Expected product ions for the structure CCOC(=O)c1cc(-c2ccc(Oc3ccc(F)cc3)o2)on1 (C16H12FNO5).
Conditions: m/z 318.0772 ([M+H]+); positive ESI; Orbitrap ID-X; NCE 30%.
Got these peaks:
Mz:122.0237; h:7; id:C6H4NO2+ | Mz:133.0161; h:7; id:C7H3NO2+ | Mz:147.0607; h:8 | Mz:151.0265; h:84; id:C7H5NO3+ | Mz:162.0717; h:6 | Mz:179.0214; h:30; id:C8H5NO4+ | Mz:179.0580; h:52; id:C9H9NO3+ | Mz:188.0508; h:53 | Mz:190.0664; h:39 | Mz:205.0300; h:11 | Mz:216.0459; h:55; id:C12H7FNO2+ | Mz:218.0614; h:27; id:C12H9FNO2+ | Mz:235.0403; h:8 | Mz:244.0406; h:7; id:C13H7FNO3+ | Mz:263.0714; h:24 | Mz:290.0462; h:100; id:C14H9FNO5+
